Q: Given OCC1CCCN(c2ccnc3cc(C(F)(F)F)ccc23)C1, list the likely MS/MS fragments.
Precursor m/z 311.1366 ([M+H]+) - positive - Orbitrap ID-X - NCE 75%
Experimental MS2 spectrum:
#Peak m/z	RelativeIntensity
79.054	13
156.068	17
198.052	36
212.056	15
213.063	75
224.056	18
225.063	100
239.079	16
